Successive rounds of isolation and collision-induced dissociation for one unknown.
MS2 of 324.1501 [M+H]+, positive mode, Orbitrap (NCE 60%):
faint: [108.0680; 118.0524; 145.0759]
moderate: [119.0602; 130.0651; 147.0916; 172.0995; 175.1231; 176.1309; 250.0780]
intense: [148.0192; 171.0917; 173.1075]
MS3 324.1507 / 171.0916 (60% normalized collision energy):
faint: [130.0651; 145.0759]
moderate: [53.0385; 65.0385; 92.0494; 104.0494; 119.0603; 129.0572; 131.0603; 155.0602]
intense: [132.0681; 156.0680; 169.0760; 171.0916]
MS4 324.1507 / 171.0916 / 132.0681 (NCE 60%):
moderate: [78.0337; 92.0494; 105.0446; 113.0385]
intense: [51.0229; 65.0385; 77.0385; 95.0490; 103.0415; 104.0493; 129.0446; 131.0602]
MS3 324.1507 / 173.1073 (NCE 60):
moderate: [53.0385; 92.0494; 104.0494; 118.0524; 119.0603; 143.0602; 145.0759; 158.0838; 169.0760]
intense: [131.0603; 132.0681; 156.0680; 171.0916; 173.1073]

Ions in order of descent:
C19H19FN3O+, minus C8H8FNO gives C11H11N2+, minus C3H3 gives C8H8N2+
C19H19FN3O+, minus C8H6FNO gives C11H13N2+
1. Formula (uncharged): C19H18FN3O
2. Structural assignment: Fc1cc(C#N)ccc1C(=O)Nc1ccccc1N1CCCCC1
